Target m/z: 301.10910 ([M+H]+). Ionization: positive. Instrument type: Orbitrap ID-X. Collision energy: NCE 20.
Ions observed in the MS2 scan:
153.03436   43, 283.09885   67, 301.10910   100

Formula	C15H13FN4O2
Groups	amide, methoxy, benzene ring, pyridine, aryl fluoride
Smiles	COc1ccc(C(=O)Nc2cccn3c(C)nnc23)cc1F
Name	3-FLUORO-4-METHOXY-N-{3-METHYL-[1,2,4]TRIAZOLO[4,3-A]PYRIDIN-8-YL}BENZAMIDE
